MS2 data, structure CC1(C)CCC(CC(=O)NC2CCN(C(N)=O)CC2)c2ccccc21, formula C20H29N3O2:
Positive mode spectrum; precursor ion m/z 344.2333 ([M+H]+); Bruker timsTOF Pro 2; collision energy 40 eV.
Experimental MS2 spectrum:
MAJOR, > 30 %: 127.087 159.118
MODERATE, 5–30 %: 84.081 117.071 131.050
MINOR, ≤ 5 %: 82.066 99.056 145.065
